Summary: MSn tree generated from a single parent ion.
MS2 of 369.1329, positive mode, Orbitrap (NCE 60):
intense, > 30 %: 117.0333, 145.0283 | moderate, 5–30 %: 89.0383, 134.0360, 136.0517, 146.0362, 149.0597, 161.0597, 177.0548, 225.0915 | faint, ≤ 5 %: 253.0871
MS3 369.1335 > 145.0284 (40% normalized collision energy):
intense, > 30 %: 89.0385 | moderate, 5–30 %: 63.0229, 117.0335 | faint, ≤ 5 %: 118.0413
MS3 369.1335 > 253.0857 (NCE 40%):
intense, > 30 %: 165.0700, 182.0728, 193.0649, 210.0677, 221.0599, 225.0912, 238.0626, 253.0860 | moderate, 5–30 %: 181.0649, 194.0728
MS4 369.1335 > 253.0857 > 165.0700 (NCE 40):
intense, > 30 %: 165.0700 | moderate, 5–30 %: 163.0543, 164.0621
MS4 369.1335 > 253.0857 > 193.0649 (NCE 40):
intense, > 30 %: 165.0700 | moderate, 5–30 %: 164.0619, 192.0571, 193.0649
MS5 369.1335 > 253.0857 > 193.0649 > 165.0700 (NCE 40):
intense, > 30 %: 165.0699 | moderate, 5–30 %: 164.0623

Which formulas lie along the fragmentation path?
C21H21O6+ -(C12H16O4)-> C9H5O2+
{"adduct": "[M+H]+", "formula": "C21H20O6", "np_class": "Shikimates and Phenylpropanoids > Diarylheptanoids > Linear diarylheptanoids", "smiles": "COc1cc(C=CC(=O)C=C(O)C=Cc2ccc(O)c(OC)c2)ccc1O", "name": "(1E,4Z,6E)-5-hydroxy-1,7-bis(4-hydroxy-3-methoxyphenyl)hepta-1,4,6-trien-3-one"}
